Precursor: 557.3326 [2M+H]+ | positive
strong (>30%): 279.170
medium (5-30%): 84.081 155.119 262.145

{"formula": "C15H22N2O3", "precursor_ion": "C30H45N4O6+", "fragments": "279.170 C15H23N2O3+; 262.145 C15H20NO3+; 155.119 C8H15N2O+", "diagnostic_ions": "84.081 = tetrahydropyridinium (piperidine type)", "smiles": "COc1ccccc1OCCC(=O)N1CCCC(N)C1", "instrument": "Bruker timsTOF Pro 2", "collision_energy": "40 eV", "ccs": "219.3"}
